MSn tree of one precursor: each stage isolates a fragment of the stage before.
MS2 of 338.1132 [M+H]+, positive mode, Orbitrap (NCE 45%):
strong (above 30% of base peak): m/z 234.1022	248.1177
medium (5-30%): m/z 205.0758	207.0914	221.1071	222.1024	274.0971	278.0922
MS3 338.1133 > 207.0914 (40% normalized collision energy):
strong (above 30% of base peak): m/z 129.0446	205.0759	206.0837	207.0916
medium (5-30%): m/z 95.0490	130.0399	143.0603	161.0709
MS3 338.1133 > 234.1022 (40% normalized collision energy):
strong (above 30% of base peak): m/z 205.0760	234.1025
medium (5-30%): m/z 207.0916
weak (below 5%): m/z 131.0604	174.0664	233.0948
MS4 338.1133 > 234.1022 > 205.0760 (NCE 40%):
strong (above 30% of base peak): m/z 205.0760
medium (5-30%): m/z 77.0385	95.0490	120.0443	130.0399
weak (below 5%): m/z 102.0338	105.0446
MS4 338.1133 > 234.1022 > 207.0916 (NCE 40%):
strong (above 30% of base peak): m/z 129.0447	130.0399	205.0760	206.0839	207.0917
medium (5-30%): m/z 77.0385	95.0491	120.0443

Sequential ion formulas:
C18H16N3O4+ -(C4H5NO4)-> C14H11N2+
C18H16N3O4+ -(C3H4O4)-> C15H12N3+ -(CH3N)-> C14H9N2+
C18H16N3O4+ -(C3H4O4)-> C15H12N3+ -(CHN)-> C14H11N2+
formula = C18H15N3O4
smiles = c1cccc2c(NC(CC(=O)O)C(=O)O)nc(-c3ccccc3)nc12
